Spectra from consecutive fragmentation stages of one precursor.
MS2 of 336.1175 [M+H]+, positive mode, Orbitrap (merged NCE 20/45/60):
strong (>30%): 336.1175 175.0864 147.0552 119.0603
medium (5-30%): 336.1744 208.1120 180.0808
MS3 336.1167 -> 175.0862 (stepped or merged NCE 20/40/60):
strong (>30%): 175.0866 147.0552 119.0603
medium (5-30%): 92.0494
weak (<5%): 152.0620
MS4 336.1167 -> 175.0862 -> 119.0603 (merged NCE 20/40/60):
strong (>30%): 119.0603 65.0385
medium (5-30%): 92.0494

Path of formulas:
C19H18N3OS+ -(C9H7NS)-> C10H11N2O+ -(C3H4O)-> C7H7N2+
Q: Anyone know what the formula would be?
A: C19H17N3OS
Q: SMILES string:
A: O=c1[nH]c2ccccc2n1CCCSc1cccc2cccnc12
Q: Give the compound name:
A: 1-[3-(quinolin-8-ylsulfanyl)propyl]-2,3-dihydro-1H-1,3-benzodiazol-2-one
